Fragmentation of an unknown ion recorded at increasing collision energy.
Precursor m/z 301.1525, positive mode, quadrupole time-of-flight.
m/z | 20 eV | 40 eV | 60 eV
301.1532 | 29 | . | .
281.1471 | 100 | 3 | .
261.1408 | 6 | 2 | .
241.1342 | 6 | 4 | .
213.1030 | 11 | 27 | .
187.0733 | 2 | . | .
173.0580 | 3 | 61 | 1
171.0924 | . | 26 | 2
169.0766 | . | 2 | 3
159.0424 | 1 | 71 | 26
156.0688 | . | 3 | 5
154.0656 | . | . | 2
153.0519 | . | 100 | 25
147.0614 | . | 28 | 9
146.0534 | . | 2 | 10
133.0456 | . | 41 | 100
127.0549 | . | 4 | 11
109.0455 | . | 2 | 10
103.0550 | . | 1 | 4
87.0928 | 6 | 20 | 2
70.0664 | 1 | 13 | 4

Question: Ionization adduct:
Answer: [M+H]+
Question: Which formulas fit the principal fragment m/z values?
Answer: 281.1471 C15H19F2N2O+, 213.1030 C13H13N2O+, 173.0580 C9H8F3+, 159.0424 C8H6F3+, 87.0928 C4H11N2+, 70.0664 C4H8N+
Question: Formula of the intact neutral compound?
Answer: C15H19F3N2O
Question: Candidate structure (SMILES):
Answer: CC(CC(=O)N1CCC(N)C1)c1ccccc1C(F)(F)F
